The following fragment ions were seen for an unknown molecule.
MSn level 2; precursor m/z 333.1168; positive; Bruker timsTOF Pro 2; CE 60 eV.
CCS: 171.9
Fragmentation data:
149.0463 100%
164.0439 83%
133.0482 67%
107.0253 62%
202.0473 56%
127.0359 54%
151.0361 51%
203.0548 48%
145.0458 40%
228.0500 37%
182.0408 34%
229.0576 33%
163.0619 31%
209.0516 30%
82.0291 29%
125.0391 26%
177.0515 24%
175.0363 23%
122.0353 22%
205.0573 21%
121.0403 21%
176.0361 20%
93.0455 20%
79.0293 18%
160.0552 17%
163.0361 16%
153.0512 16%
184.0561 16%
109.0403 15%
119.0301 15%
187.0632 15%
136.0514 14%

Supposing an [M+H]+ ion, M works out to 333.1168 - 1.0073 = 332.1095 Da.
70 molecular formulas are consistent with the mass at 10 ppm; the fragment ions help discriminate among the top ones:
C11H12N10O3 +0.4 ppm, 94%
C11H20N6O2S2 +1.8 ppm, 91%
C16H14F2N4O2 +3.1 ppm, 100%
C16H17FN4OS -3.6 ppm, 95%
Note: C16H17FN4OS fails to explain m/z 127.0359, but C16H14F2N4O2 accounts for it as C7H5F2+.
Note: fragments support C16H14F2N4O2 best. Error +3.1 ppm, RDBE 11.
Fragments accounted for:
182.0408 C9H6F2NO+, loss of C7H9N3O
163.0619 C7H7N4O+, loss of C9H8F2O
163.0361 C10H5F2+, loss of C6H10N4O2
160.0552 C10H7FN+, loss of C6H8FN3O2
151.0361 C9H5F2+, loss of C7H10N4O2
149.0463 C6H5N4O+, loss of C10H10F2O
127.0359 C7H5F2+, loss of C9H10N4O2
122.0353 C5H4N3O+, loss of C11H11F2NO
82.0291 C4H4NO+, loss of C12H11F2N3O
Structural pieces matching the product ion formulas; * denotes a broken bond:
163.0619 *CN(*)c1ncnc2onc(C)c12
149.0463 *N(*)c1ncnc2onc(C)c12
127.0359 *C(*)c1cc(F)ccc1F
122.0353 *c1ncnc2onc(*)c12
Which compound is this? 5-(2,5-difluorophenyl)-1-{3-methyl-[1,2]oxazolo[5,4-d]pyrimidin-4-yl}pyrrolidin-3-ol, C16H14F2N4O2, SMILES Cc1noc2ncnc(N3CC(O)CC3c3cc(F)ccc3F)c12.
Isomeric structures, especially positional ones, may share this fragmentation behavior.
